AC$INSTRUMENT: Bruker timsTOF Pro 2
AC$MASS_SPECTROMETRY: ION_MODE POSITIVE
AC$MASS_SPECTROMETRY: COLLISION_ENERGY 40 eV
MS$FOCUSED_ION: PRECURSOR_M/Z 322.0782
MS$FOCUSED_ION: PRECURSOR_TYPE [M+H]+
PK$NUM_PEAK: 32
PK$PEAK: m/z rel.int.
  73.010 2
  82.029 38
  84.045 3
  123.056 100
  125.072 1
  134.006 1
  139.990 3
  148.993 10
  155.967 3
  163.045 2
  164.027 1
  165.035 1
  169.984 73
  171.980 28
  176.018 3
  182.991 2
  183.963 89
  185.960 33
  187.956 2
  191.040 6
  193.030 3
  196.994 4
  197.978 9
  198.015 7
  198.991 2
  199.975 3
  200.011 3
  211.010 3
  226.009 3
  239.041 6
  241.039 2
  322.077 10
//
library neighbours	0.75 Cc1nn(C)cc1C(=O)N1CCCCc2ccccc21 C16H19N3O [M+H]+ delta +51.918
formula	C15H16ClN3OS
fragments	198.015 C9H9ClNS+; 197.978 C8H5ClNOS+; 193.030 C10H8ClNO+; 183.963 C7H3ClNOS+; 169.984 C7H5ClNS+; 123.056 C6H7N2O+; 84.045 C4H6NO+; 82.029 C4H4NO+
smiles	Cc1c(C(=O)N2CCCSc3ccc(Cl)cc32)cnn1C
name	7-chloro-5-(1,5-dimethyl-1H-pyrazole-4-carbonyl)-2,3,4,5-tetrahydro-1,5-benzothiazepine
